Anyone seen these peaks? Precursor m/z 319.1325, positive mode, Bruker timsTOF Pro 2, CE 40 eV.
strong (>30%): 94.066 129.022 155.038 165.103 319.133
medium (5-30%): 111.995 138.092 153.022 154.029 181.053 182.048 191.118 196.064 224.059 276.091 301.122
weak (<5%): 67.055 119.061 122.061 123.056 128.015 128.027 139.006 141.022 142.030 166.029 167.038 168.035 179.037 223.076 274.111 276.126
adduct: [M+H]+
formula: C16H19ClN4O
smiles: N#CC1(C(=O)N2CCN(c3ccc(Cl)cn3)CC2)CCCC1
